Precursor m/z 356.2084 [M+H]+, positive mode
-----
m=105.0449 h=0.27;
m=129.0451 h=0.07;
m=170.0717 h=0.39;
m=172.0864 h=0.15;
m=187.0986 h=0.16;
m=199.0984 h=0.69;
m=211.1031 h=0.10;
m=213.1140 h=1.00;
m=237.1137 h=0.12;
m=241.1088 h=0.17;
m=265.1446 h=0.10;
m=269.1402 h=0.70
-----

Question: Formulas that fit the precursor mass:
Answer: C19H25N5O2 (+0.8 ppm), C17H30N3O3P (-3.8 ppm), C15H33NO6S (-4.9 ppm); 32 CHNOPSFCl formulas within 10 ppm
Question: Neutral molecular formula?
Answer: C19H25N5O2
Question: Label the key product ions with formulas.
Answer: 269.1402 C15H17N4O+; 213.1140 C12H13N4+; 199.0984 C11H11N4+; 170.0717 C10H8N3+; 105.0449 C6H5N2+
Question: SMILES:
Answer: Cc1cc(N2CCCC(O)(CC(=O)N(C)C)C2)nc(-c2ccccn2)n1
Question: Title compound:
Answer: 2-{3-hydroxy-1-[6-methyl-2-(pyridin-2-yl)pyrimidin-4-yl]piperidin-3-yl}-N,N-dimethylacetamide
Question: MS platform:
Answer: Bruker timsTOF Pro 2
Question: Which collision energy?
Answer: 60 eV
Question: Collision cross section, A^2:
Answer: 187.8
